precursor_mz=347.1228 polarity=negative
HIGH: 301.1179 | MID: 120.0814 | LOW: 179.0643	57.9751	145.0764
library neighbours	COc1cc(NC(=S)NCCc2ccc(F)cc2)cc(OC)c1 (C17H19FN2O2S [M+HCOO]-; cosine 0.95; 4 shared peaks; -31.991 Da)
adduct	[M+HCOO]-
formula	C17H19FN2S
fragments	301.1179 C17H18FN2S-; 179.0643 C9H11N2S-; 120.0814 C8H10N-
smiles	Cc1ccc(C)c(NC(=S)NCCc2ccc(F)cc2)c1
instrument	Orbitrap ID-X
collision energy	NCE 20%
